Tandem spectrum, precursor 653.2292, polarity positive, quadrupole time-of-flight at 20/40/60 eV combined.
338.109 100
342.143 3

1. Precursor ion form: [2M+Na]+
2. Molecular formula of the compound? C14H16F3N3O2
3. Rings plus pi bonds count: 7
